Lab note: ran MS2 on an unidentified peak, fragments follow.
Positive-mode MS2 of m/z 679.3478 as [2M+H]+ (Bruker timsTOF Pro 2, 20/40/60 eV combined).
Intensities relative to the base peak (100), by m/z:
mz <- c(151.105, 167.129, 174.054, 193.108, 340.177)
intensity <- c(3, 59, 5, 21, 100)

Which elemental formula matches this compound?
C18H21N5O2
Best-matching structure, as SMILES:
COc1ccc2[nH]c(C(=O)N3CCC(c4nncn4C)CC3)cc2c1
